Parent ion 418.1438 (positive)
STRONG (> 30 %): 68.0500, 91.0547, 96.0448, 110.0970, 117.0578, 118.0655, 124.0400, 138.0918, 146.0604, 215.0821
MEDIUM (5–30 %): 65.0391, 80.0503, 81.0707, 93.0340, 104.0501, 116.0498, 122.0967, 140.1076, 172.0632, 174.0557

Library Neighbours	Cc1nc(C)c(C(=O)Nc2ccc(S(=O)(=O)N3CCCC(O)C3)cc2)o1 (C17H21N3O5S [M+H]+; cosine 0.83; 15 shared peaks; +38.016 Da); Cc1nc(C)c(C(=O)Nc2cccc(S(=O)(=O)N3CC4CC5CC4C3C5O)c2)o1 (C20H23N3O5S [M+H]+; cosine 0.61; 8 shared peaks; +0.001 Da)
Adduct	[M+H]+
Neutral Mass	417.1358
Candidate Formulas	C20H23N3O5S (+1.6 ppm), C14H26Cl2FN5O4 (+4.6 ppm), C14H26F6NO2PS (+9.4 ppm); 166 CHNOPSFCl formulas within 10 ppm
Formula	C20H23N3O5S
Fragments	215.0821 C12H11N2O2+, 138.0918 C8H12NO+, 124.0400 C6H6NO2+, 118.0655 C8H8N+, 96.0448 C5H6NO+
Smiles	c1cc(S(=O)(=O)N2CC3CC4CC3C2C4O)ccc1NC(=O)c1oc(C)nc1C
Instrument	Bruker timsTOF Pro 2
Collision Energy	60 eV
Ccs	204.7
